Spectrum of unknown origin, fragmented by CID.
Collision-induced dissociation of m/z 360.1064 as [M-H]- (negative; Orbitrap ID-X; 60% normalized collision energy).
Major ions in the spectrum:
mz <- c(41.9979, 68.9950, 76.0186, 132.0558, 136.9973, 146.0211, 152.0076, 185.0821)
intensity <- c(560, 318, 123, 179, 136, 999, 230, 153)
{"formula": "C17H14F3N5O", "groups": "amide, pyridine, pyrazole, pyrimidine, trifluoromethyl", "smiles": "Cc1cc2ncc3c(n2n1)CCN(C(=O)c1ccc(C(F)(F)F)nc1)C3"}
